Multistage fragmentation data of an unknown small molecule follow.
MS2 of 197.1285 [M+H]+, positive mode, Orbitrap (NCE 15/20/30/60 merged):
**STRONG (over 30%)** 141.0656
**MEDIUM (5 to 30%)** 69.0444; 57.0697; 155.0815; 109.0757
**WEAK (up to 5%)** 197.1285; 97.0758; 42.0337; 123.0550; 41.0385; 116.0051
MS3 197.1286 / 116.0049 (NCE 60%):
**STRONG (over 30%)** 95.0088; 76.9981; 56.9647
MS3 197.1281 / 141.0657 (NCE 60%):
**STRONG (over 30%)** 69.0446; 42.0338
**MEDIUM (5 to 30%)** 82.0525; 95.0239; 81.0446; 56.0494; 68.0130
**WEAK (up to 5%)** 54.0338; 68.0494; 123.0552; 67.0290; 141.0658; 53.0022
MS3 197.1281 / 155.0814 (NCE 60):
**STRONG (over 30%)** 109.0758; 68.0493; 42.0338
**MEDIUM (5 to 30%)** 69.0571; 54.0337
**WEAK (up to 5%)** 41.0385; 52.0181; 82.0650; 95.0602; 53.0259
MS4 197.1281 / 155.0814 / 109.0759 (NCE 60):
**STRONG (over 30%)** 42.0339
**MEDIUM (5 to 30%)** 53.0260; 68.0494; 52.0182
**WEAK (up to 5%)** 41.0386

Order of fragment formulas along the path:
C10H17N2O2+, minus C4H8 gives C6H9N2O2+
C10H17N2O2+, minus C3H6 gives C7H11N2O2+, minus CH2O2 gives C6H9N2+
FORMULA: C10H16N2O2
SMILES: CCc1c(C(=O)O)cnn1C(C)(C)C
